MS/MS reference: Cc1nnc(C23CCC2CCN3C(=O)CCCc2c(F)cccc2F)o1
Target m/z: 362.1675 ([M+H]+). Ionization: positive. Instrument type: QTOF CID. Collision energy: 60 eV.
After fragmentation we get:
major, above 30% of base peak | 127.036, 96.081
moderate, 5-30% | 138.103, 82.066, 121.077
minor, below 5% | 94.066, 80.050, 81.058, 101.020, 79.055
CCS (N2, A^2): 179.1
